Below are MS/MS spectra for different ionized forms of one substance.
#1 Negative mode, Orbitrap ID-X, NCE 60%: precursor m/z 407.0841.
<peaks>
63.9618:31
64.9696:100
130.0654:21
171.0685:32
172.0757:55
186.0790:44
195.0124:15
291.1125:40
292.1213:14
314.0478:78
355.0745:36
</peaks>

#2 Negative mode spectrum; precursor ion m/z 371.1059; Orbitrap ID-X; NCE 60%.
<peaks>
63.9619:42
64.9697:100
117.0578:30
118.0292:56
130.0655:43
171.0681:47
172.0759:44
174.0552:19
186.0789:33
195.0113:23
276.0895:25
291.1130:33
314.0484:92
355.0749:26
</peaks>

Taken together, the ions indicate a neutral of 372.1147 from 407.0841 as [M+Cl]-, 372.1132 from 371.1059 as [M-H]-.
Empirical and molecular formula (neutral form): C19H20N2O4S. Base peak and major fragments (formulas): from the [M+Cl]- precursor, 355.0745 C18H15N2O4S-; 64.9696 HO2S-; 63.9618 O2S-. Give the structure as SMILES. COc1ccc(CNS(=O)(=O)c2ccc(-c3c(C)noc3C)cc2)cc1. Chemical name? 4-(3,5-DIMETHYL-1,2-OXAZOL-4-YL)-N-[(4-METHOXYPHENYL)METHYL]BENZENE-1-SULFONAMIDE.
